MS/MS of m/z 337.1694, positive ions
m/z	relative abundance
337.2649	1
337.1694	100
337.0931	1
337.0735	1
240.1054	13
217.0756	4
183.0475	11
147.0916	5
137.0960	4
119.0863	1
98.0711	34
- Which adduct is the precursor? [M+H]+
- Molecular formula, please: C16H24N4O2S
- From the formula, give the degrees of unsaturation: 7
- SMILES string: Cc1cc(C)c(S(=O)(=O)NCC(C)n2nc(C)nc2C)c(C)c1
- Instrument: Orbitrap ID-X
- Energy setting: NCE 20
